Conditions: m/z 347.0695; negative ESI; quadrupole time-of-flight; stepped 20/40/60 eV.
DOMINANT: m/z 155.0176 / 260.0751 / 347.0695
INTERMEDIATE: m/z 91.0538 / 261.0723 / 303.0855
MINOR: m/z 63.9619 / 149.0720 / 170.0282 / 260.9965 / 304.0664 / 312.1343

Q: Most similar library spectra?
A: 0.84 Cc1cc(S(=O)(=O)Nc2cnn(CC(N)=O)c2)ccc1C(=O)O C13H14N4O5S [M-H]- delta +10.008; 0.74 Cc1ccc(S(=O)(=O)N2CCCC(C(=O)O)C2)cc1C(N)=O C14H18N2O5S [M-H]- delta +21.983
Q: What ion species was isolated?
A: [M-H]-
Q: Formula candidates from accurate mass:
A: C10H21ClN2O7S (+2.8 ppm), C16H16N2O5S (-3.5 ppm), C10H15F3N2O8 (-3.7 ppm), C25H10F2 (+4.9 ppm), C11H22ClO8P (+7.7 ppm); 113 CHNOPSFCl formulas within 10 ppm
Q: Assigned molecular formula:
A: C16H16N2O5S
Q: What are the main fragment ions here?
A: 261.0723 C13H13N2O2S-; 260.0751 C14H14NO2S-; 170.0282 C7H8NO2S-; 155.0176 C7H7O2S-; 91.0538 C7H7-
Q: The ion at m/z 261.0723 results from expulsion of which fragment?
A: C3H2O3
Q: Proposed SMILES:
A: Cc1c(C(=O)O)cccc1S(=O)(=O)NC(C(N)=O)c1ccccc1
